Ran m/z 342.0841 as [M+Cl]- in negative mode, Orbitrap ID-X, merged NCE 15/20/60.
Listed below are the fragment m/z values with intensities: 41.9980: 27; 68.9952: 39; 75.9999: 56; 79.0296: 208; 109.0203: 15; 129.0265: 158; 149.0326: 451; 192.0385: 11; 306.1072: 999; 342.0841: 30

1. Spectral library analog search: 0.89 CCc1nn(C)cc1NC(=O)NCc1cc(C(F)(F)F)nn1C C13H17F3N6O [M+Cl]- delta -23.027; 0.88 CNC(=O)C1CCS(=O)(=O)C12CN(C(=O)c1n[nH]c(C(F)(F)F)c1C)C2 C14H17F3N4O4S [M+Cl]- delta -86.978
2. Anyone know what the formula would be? C12H16F3N3O3
3. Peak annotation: 306.1072 C12H15F3N3O3-, 149.0326 C5H4F3N2-, 79.0296 C4H3N2-
4. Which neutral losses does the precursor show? ClH (hydrogen chloride) to 306.1072
5. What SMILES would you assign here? C1OCCC1(CCO)NC(=O)c1n[nH]c(C(F)(F)F)c1C
